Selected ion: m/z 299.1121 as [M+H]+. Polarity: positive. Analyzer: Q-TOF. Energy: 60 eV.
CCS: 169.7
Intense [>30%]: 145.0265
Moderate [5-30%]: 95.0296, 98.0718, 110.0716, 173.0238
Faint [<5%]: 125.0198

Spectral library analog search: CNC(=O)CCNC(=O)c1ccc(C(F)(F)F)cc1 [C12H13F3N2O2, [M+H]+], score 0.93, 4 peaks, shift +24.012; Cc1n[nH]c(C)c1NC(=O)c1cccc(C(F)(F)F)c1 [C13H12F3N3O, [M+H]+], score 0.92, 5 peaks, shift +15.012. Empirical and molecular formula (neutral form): C13H13F3N4O. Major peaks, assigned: 145.0265 C7H4F3+; 110.0716 C5H8N3+; 98.0718 C4H8N3+. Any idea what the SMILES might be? Cc1nnc(CNC(=O)c2ccc(C(F)(F)F)cc2)n1C. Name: N-[(4,5-dimethyl-4H-1,2,4-triazol-3-yl)methyl]-4-(trifluoromethyl)benzamide.
